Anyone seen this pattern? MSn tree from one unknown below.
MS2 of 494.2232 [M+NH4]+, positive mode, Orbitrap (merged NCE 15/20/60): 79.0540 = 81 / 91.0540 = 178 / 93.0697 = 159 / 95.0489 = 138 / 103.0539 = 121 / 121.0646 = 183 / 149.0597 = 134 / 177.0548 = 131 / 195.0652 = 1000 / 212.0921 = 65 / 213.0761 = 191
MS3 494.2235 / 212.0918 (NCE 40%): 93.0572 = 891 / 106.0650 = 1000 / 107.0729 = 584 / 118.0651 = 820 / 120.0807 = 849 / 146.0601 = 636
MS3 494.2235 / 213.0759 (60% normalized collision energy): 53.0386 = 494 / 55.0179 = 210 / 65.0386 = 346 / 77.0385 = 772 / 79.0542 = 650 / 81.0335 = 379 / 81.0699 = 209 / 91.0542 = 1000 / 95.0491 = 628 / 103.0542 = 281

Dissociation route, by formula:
C21H36NO12+, minus C11H23NO7 gives C10H13O5+
{"formula": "C21H32O12", "class": "Carbohydrates and carbohydrate conjugates", "np_class": "Terpenoids / Monoterpenoids", "smiles": "CC(C)CC(=O)OC1OC=C(COC2OC(CO)C(O)C(O)C2O)C2C3OC3C(O)(CO)C12", "name": "Kanokoside A"}
